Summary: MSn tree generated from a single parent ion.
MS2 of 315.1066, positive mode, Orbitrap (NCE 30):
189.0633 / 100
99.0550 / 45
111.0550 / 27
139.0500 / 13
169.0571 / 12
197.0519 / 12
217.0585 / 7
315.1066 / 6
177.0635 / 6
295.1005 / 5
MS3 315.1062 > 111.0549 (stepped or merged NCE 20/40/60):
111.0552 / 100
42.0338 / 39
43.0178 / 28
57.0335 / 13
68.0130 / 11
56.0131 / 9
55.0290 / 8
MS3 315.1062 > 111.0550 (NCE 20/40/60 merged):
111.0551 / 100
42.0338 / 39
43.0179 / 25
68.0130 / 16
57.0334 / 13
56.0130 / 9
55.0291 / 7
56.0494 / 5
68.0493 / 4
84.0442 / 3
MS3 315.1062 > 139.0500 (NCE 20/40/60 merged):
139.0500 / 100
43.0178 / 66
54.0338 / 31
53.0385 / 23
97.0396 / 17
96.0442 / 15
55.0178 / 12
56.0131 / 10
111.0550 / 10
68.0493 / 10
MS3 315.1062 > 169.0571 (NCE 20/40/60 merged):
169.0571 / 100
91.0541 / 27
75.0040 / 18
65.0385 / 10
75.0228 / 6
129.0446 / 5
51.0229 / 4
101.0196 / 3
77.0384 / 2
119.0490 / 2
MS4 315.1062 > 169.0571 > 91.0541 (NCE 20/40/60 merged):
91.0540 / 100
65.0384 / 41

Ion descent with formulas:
C13H14F3N4O2+ -(C8H7F3N2O)-> C5H7N2O+
C13H14F3N4O2+ -(C8H7F3N2O)-> C5H7N2O+
C13H14F3N4O2+ -(C7H7F3N2)-> C6H7N2O2+
C13H14F3N4O2+ -(C5H7FN2O2)-> C8H7F2N2+
Question: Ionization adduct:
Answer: [M+H]+
Question: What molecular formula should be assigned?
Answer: C13H13F3N4O2
Question: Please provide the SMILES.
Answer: O=C(Cn1nc(C(F)(F)F)cc1C1CC1)Nc1cc(C)on1
